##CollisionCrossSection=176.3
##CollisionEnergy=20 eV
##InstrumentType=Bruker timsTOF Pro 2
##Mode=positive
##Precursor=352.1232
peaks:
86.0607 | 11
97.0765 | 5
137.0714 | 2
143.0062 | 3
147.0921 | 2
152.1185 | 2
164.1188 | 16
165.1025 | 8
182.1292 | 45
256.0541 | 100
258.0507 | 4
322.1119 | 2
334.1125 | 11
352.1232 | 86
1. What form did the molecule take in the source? [M+H]+
2. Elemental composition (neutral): C17H19ClFN3O2
3. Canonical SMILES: n1(C)cc(C2OCCC2NC(=O)Cc2cccc(Cl)c2F)c(C)n1
